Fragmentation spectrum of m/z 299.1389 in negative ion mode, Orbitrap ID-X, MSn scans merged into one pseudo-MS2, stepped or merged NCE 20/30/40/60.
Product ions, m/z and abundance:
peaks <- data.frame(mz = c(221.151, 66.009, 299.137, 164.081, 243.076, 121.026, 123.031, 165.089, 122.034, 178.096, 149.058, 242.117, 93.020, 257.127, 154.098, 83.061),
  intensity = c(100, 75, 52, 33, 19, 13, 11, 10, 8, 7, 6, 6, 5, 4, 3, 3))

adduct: [M-H]-
precursor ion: C12H20ClN6O-
neutral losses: C4H8 (butene) to 243.076
formula: C12H21ClN6O
rdbe: 5
smiles: c1(N(CCCC)NC(C)=O)nc(Cl)nc(NC(C)C)n1
